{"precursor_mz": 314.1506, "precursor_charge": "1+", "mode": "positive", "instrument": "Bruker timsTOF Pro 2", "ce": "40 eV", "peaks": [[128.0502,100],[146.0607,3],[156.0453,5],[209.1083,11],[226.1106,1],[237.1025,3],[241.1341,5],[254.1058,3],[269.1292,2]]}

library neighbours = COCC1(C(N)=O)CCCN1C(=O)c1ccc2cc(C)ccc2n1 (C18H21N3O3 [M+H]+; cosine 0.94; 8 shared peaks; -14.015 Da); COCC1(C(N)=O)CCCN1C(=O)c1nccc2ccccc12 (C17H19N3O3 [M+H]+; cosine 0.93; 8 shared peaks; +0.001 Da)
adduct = [M+H]+
neutral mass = 313.1426
formula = C17H19N3O3
smiles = COCC1(C(N)=O)CCCN1C(=O)c1ccc2ccccc2n1
